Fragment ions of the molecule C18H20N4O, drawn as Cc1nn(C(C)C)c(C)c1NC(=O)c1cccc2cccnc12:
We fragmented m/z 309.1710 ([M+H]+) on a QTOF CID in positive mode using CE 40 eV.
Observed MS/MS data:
- big peaks (above 30% of base peak): 156.0453 [C10H6NO+]
- mid-size peaks (5-30%): 128.0500 [C9H6N+]; 249.1141 [C15H13N4+]
- small peaks (below 5%): 206.0841
CCS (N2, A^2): 179.1
